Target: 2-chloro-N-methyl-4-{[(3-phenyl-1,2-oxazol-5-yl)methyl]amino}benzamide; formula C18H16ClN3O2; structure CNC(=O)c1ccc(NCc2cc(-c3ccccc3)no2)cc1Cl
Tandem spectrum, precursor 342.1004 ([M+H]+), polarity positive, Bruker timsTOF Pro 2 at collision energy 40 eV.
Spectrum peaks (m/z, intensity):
Strong, 30-100%: m/z 158.0607 [C10H8NO+]	166.0060 [C8H5ClNO+]	197.0482 [C9H10ClN2O+]
Medium, 5-30%: m/z 77.0388 [C6H5+]	103.0546	104.0507 [C7H6N+]	118.0653 [C8H8N+]	130.0657 [C9H8N+]	131.0626	140.0267 [C7H7ClN+]	146.0603 [C9H8NO+]	283.0640 [C16H12ClN2O+]
CCS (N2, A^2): 188.7
